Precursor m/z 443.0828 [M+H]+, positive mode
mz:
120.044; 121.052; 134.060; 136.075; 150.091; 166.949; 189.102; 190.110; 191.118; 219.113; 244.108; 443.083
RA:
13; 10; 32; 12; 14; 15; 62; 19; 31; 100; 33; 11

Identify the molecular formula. C19H19BrN6O2. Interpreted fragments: 219.113 C12H15N2O2+, 191.118 C11H15N2O+, 189.102 C11H13N2O+, 150.091 C9H12NO+, 134.060 C8H8NO+. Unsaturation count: 13. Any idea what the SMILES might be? c1cccc(N2CCN(C(=O)c3nnn(-c4ccc(Br)cc4)n3)CC2)c1OC. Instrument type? Orbitrap ID-X. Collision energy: merged NCE 20/30/60.
